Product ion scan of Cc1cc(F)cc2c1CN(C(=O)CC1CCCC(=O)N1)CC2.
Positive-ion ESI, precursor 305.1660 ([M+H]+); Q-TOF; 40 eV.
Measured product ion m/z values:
70.0658 <0.064> = C4H8N+
98.0605 <1.000> = C5H8NO+
131.0733 <0.036> = C9H9N+
137.0765 <0.387> = C9H10F+
146.0969 <0.060> = C10H12N+
149.0766 <0.065> = C10H10F+
161.0765 <0.029>
164.0873 <0.028> = C10H11FN+
166.1030 <0.806> = C10H13FN+
174.0721 <0.049> = C11H9FN+
192.0825 <0.050> = C11H11FNO+
208.1137 <0.116> = C12H15FNO+
